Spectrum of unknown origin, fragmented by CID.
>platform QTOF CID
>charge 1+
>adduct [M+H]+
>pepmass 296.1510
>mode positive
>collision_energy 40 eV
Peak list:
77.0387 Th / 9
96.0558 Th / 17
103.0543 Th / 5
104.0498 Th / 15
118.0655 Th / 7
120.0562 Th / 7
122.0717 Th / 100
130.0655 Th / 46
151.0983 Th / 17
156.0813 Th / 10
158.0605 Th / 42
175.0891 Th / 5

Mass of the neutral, [M+H]+ basis: 296.1510 - 1.0073 = 295.1437 Da
Note: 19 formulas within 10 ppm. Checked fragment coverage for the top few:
C16H17N5O +1.4 ppm, 98%
C13H18FN5O2 -2.5 ppm, 98%
C14H22N3O2P -4.2 ppm, 94%
C15H22ClN3O -4.8 ppm, 75%
C11H17F4N5 +5.8 ppm, 51%
Result: C16H17N5O (+1.4 ppm, RDBE 11). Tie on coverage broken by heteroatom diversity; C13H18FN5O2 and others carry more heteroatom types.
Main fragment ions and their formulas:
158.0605 C10H8NO+, loss of C6H10N4
151.0983 C7H11N4+, loss of C9H7NO
130.0655 C9H8N+, loss of C7H10N4O
122.0717 C6H8N3+, loss of C10H10N2O
118.0655 C8H8N+, loss of C8H10N4O
96.0558 C4H6N3+, loss of C12H12N2O
77.0387 C6H5+, loss of C10H13N5O; phenyl
Best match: N-[(3-phenyl-1,2-oxazol-5-yl)methyl]-5H,6H,7H,8H-[1,2,4]triazolo[1,5-a]pyridin-6-amine (C16H17N5O), SMILES c1ccc(-c2cc(CNC3CCc4ncnn4C3)on2)cc1
